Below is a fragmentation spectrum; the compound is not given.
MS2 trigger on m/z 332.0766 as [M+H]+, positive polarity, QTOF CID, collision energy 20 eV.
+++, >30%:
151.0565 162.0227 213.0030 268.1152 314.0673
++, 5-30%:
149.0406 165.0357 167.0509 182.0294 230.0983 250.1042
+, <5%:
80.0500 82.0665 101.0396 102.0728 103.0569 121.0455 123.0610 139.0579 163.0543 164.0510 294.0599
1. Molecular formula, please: C14H15F2NO4S
2. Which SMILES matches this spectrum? Cc1c(S(=O)(=O)N2CC(F)CC2CO)oc2ccc(F)cc12
